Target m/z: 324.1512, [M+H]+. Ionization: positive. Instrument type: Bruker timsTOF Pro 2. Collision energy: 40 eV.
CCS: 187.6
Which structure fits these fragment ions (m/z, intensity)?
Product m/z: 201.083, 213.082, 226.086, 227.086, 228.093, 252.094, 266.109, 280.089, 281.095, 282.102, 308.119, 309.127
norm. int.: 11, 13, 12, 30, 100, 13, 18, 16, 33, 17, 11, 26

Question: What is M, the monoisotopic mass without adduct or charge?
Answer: 323.1434
Question: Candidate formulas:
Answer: C19H18FN3O (+1.6 ppm), C11H22FN5O3S (+3.7 ppm), C12H15F2N9 (+6.4 ppm); 36 CHNOPSFCl formulas within 10 ppm
Question: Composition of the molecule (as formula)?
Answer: C19H18FN3O
Question: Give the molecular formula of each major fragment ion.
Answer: 309.127 C18H16FN3O+; 281.095 C16H12FN3O+; 280.089 C16H11FN3O+; 266.109 C16H13FN3+; 228.093 C13H11FN3+
Question: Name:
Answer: 1-[3-(4-fluorophenyl)-5H,6H,7H,8H-pyrido[4,3-c]pyridazin-6-yl]-4-methylpent-2-yn-1-one
Question: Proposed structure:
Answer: C1CN(C(=O)C#CC(C)C)Cc2cc(-c3ccc(F)cc3)nnc21
